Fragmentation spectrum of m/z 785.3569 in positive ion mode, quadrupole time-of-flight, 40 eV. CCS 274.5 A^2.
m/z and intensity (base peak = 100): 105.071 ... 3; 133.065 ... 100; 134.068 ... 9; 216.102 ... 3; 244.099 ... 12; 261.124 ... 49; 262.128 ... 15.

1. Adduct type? [2M+H]+
2. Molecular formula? C23H24N2O4
3. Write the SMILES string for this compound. O1CCC(NC(=O)Cc2ccc(OCc3c(C)noc3C)cc2)c2ccccc21
